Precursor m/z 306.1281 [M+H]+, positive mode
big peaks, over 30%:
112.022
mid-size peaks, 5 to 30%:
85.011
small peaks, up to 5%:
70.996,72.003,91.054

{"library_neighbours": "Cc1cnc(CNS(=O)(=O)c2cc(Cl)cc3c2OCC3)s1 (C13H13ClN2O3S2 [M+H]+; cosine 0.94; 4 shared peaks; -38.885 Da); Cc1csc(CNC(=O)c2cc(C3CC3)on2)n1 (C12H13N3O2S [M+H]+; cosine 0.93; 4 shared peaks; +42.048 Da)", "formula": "C15H19N3O2S", "groups": "urea, benzene ring, thiazole", "smiles": "Cc1ccc(OCCNC(=O)NCc2ncc(C)s2)cc1", "instrument": "Bruker timsTOF Pro 2", "collision_energy": "60 eV", "ccs": "171.8"}
